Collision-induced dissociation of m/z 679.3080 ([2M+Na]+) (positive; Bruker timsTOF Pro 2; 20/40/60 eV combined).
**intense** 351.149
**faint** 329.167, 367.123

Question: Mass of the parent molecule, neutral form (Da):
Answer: 328.1587
Question: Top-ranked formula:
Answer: C19H21FN2O2
Question: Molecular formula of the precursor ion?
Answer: C38H42F2N4NaO4+
